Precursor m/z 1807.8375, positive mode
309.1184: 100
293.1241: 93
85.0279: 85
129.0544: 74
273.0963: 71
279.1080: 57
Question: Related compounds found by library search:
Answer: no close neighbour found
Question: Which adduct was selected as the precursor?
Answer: [M+H]+
Question: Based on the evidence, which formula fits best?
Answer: C82H134O43
Question: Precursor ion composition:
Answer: C82H135O43+
Question: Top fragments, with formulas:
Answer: 309.1184 C12H21O9+; 293.1241 C12H21O8+; 85.0279 C4H5O2+
Question: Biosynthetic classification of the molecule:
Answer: Terpenoids / Triterpenoids
Question: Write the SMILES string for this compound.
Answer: CC1OC(OCC2OC(OC3C(CO)OC(OC4COC(OC5C(O)C(C)OC(OC6C(OC7CCC8(C)C(CCC9(C)C8CC=C8C%10CC(C)(C)CCC%10(C(=O)OC%10OC(COC%11OC(CO)C(OC%12OC(C)C(O)C(O)C%12O)C(O)C%11O)C(O)C(O)C%10O)CCC89C)C7(C)C)OCC(O)C6O)C5O)C(O)C4O)C(O)C3O)C(O)C(O)C2O)C(O)C(O)C1O
Question: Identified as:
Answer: Clematichinenoside AR
Question: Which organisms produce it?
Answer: Clematis chinensis
Question: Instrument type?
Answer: Orbitrap ID-X
Question: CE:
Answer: NCE 15/20/60 merged
